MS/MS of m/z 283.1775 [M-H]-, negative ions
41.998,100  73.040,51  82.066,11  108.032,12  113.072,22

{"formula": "C13H24N4O3", "diagnostic_ions": "41.998 = cyanate", "groups": "amide; secondary amine; pyrrolidine", "smiles": "CC(C)CC(NC(=O)C1CCCN1)C(=O)NCC(N)=O", "name": "Melanostatin", "instrument": "Orbitrap ID-X", "collision_energy": "60% (normalized)"}
